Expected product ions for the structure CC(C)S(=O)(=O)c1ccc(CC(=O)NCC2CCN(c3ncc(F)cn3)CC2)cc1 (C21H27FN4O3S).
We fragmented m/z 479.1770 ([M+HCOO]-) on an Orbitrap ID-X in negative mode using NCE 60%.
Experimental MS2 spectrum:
**strong, 30-100%** 44.998, 154.008
**medium, 5-30%** 197.063
**weak, 0-5%** 63.962, 106.042, 179.056
